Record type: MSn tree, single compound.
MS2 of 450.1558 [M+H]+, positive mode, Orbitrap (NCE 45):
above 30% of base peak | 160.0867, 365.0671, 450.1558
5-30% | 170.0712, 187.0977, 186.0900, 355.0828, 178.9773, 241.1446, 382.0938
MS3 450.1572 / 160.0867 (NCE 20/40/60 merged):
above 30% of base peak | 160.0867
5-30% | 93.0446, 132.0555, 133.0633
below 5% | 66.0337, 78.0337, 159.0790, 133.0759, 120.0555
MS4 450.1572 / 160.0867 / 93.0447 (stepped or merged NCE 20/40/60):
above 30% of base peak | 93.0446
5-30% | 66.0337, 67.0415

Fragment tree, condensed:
C21H23F3N5OS+, minus C12H13F3N2OS gives C9H10N3+, minus C4H5N gives C5H5N2+
{"formula": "C21H22F3N5OS", "smiles": "O=C(c1ccc(C(F)(F)F)s1)N1CCC2(C1)Nc1cccnc1N=C2NC1CCCC1"}
